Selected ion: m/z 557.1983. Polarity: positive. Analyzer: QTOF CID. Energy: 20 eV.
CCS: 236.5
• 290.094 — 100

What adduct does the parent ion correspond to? [2M+Na]+. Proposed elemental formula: C12H17N3O2S.
